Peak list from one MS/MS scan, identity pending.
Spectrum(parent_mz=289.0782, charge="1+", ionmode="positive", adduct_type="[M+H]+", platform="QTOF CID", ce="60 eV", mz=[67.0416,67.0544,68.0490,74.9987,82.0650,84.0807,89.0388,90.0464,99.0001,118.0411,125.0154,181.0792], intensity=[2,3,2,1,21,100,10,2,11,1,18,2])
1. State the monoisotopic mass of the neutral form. 288.0699
2. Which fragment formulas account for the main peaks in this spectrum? 125.0154 C7H6Cl+; 89.0388 C7H5+; 84.0807 C5H10N+; 82.0650 C5H8N+
3. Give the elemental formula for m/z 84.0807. C5H10N+
4. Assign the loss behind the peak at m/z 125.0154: C5H12N2O2S
5. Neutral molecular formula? C12H17ClN2O2S
6. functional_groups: secondary amine; sulfonamide; benzene ring; piperidine; aryl chloride
7. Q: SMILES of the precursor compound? Cc1ccc(S(=O)(=O)NC2CCNCC2)c(Cl)c1
